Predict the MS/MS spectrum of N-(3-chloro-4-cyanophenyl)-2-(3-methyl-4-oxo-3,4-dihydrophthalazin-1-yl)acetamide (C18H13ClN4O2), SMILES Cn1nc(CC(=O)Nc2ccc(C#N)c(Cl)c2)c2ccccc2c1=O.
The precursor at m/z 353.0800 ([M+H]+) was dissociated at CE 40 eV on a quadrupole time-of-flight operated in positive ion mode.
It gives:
91.056 9
116.051 12
117.058 10
144.045 11 C9H6NO+
145.053 11
145.077 8 C9H9N2+
146.061 61
153.022 20 C7H6ClN2+
155.061 15 C10H7N2+
160.064 15
173.072 65
174.080 78
175.087 35 C10H11N2O+
179.001 35 C8H4ClN2O+
201.067 100
353.081 37 C18H14ClN4O2+
